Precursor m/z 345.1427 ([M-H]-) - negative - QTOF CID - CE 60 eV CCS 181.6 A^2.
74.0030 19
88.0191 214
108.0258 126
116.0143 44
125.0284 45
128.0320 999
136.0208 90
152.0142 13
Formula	C19H20F2N2O2
Smiles	CCC(NC(=O)CCC(=O)Nc1c(F)cccc1F)c1ccccc1
